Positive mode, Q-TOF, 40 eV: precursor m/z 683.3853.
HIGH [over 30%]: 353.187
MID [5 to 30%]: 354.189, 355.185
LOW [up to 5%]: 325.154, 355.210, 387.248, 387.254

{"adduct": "[2M+Na]+", "neutral_mass": "330.1977", "formula": "C16H30N2O3S"}
